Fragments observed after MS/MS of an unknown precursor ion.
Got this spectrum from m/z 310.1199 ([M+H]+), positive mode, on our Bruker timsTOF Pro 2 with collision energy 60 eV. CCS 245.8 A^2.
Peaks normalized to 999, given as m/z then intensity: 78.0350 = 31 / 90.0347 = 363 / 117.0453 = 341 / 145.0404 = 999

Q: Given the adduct [M+H]+, what is the neutral mass? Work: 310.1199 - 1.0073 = 309.1126 Da.
10 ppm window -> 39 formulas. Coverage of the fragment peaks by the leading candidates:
C14H16FN3O4 +0.5 ppm, 100%
C15H20NO4P -1.2 ppm, 100%
C17H15N3O3 +4.1 ppm, 100%
Coverage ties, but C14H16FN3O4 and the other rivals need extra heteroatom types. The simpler C17H15N3O3 is right (+4.1 ppm; RDBE 12).
Interpretation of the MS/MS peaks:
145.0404 C8H5N2O+, loss of C9H11NO2
117.0453 C7H5N2+, loss of C10H11NO3
Assign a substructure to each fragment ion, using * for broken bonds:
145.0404 *C(=O)c1cnn2ccccc12
117.0453 *c1cnn2ccccc12
ID: O=C(NCC(C(=O)O)c1ccccc1)c1cnn2ccccc12  FORMULA: C17H15N3O3
